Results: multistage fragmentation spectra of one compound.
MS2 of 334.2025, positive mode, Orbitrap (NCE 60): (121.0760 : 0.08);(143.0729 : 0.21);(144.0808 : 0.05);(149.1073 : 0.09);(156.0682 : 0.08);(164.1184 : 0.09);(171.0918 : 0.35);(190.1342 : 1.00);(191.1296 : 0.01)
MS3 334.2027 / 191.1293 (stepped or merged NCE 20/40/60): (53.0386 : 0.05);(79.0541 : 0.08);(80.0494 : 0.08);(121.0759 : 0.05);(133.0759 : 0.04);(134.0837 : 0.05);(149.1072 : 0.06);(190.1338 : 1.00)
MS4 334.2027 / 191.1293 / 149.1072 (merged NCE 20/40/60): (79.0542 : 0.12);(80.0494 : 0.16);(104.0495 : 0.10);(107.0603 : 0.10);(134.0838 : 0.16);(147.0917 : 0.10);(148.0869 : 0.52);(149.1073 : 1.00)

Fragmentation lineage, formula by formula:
C20H24N5+, minus C10H9N gives C10H15N4+, minus CH2N2 gives C9H13N2+
Adduct	[M+H]+
Formula	C20H23N5
Smiles	n1c(C)nc(N2CCN(c3ccnc4ccccc34)CC2)c(C)c1C
